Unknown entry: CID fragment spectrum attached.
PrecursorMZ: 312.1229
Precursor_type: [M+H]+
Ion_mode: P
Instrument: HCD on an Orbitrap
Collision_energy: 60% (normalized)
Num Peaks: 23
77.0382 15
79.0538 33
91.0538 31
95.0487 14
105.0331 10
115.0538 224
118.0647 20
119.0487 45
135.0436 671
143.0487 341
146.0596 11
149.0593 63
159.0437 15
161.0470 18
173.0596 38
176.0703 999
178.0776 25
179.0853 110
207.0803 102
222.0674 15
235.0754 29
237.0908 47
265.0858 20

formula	C18H17NO4
groups	secondary amine, benzene ring
smiles	c1cc2c(cc1CC1NCCc3cc4c(cc31)OCO4)OCO2
